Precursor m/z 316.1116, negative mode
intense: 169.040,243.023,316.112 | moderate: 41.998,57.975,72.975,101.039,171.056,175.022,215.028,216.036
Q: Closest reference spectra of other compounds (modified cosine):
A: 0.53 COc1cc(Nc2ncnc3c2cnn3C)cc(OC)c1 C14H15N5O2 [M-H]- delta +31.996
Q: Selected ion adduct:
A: [M-H]-
Q: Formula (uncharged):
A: C16H19N3O2S
Q: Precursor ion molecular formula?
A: C16H18N3O2S-
Q: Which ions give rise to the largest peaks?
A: 243.023 C12H7N2O2S-; 215.028 C11H7N2OS-; 169.040 C10H5N2O-
Q: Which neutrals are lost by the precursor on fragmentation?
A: C4H11N (diethylamine) to 243.023
Q: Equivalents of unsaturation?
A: 9
Q: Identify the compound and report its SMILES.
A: CCN(CC)C(=O)CSc1nc(=O)cc(-c2ccccc2)[nH]1
Q: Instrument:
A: Orbitrap ID-X
Q: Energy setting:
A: merged NCE 20/30/60
